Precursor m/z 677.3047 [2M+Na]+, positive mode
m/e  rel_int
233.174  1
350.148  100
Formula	C18H21N3O3
Fragments	350.148 C18H21N3NaO3+
Instrument	Bruker timsTOF Pro 2
Collision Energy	40 eV
Ccs	265.5
